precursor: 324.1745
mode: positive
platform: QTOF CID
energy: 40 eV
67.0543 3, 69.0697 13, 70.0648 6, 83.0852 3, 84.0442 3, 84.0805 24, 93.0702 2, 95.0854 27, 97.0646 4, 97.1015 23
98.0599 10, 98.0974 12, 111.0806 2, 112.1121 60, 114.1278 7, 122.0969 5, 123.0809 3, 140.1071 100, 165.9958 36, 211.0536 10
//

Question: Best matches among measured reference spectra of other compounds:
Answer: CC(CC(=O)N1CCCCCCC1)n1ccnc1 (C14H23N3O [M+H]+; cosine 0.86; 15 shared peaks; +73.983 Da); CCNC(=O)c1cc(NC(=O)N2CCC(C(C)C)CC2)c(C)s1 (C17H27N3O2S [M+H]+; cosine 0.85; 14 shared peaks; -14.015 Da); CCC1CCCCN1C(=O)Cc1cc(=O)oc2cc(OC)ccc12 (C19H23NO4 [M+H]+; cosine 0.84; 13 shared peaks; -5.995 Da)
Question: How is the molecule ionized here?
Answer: [M+H]+
Question: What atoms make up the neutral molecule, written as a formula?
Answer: C16H25N3O2S
Question: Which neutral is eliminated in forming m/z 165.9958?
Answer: C9H22N2
Question: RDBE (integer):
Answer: 6
Question: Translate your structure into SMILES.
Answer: CCNC(=O)c1cc(NC(=O)N2CCCCCCC2)c(C)s1
